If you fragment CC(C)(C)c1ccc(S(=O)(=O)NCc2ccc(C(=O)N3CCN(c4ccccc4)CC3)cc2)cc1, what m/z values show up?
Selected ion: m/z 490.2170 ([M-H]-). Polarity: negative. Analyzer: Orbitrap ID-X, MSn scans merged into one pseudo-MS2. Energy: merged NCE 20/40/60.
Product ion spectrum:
# dominant (> 30 %)
64.970 [HO2S-] 118.066 [C8H8N-] 197.064 [C10H13O2S-] 490.217 [C28H32N3O3S-]
# intermediate (5–30 %)
63.962 [O2S-] 92.051 [C6H6N-] 149.097 265.134 [C17H17N2O-]
